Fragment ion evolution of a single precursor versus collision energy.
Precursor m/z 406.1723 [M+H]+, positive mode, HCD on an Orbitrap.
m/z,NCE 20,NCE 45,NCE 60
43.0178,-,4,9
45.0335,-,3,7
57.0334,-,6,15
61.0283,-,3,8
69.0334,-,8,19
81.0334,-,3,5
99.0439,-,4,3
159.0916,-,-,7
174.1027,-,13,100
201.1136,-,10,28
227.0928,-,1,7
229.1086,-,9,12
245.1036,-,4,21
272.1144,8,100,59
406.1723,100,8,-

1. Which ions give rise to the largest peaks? 272.1144 C13H14N5O2+, 245.1036 C12H13N4O2+, 229.1086 C12H13N4O+, 69.0334 C4H5O+, 57.0334 C3H5O+
2. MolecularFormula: C18H23N5O6
3. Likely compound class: Pteridines and derivatives
4. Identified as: Roseoflavin
5. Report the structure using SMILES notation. Cc1cc2nc3c(=O)[nH]c(=O)nc-3n(CC(O)C(O)C(O)CO)c2cc1N(C)C
